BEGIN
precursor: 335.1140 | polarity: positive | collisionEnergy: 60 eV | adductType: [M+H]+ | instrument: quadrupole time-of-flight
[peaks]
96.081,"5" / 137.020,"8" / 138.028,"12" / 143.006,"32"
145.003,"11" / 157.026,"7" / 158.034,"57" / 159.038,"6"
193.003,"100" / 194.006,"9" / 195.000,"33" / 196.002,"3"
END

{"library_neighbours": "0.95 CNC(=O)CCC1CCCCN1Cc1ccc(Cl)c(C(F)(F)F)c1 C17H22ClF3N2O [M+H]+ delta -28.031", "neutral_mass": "334.1060", "formula": "C15H18ClF3N2O", "fragments": "193.003 C8H5ClF3+; 158.034 C8H5F3+; 143.006 C7H5ClF+; 138.028 C8H4F2+; 137.020 C8H3F2+", "smiles": "C1CC(CC(N)=O)CN(Cc2ccc(Cl)c(C(F)(F)F)c2)C1", "name": "2-(1-{[4-chloro-3-(trifluoromethyl)phenyl]methyl}piperidin-3-yl)acetamide"}
